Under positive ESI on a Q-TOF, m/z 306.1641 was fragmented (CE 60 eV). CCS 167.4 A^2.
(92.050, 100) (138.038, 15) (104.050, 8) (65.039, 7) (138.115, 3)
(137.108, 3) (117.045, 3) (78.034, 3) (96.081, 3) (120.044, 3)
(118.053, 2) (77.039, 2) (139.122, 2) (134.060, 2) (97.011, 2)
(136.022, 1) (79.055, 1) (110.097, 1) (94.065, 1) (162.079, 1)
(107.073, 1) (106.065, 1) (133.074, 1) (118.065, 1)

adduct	[M+H]+
formula	C16H23N3OS
precursor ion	C16H24N3OS+
fragments	138.115 C8H14N2+, 138.038 C7H8NS+, 104.050 C7H6N+, 92.050 C6H6N+, 65.039 C5H5+
smiles	CSCc1cccnc1C(=O)N1CCN2CCCCC2C1
